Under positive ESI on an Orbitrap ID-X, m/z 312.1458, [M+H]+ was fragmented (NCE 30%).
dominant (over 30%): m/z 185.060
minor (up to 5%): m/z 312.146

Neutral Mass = 311.1382
Formula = C16H17N5O2
Precursor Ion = C16H18N5O2+
Smiles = CCCn1nnc(NC(=O)c2cc3ccccc3cc2OC)n1
